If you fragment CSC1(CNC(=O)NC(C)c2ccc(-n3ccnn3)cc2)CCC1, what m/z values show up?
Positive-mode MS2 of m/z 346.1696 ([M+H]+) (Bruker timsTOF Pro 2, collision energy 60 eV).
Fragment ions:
**large (> 30 %)** 78.047 [C6H6+]; 103.055 [C8H7+]; 104.063 [C8H8+]; 145.064; 215.093 [C11H11N4O+]
**medium (5–30 %)** 77.039 [C6H5+]; 91.055 [C7H7+]; 115.055; 117.057 [C8H7N+]; 143.073; 144.081; 171.068 [C9H7N4+]; 172.075; 172.088 [C10H10N3+]; 173.086; 187.099 [C10H11N4+]
